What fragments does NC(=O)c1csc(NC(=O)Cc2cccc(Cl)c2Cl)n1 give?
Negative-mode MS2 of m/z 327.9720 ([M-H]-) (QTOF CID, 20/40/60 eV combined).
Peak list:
MZ	327.9713	158.9773	142.0077	291.9950	184.9561	284.9655	248.9885	99.0013	167.9870	191.0006	114.9962	226.9775
intensity	100	71	60	37	24	14	11	10	10	4	4	2
CCS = 184.7
